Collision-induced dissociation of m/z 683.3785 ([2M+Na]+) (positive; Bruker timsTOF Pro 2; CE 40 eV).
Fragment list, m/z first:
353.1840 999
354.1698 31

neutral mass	330.1943
formula	C19H26N2O3
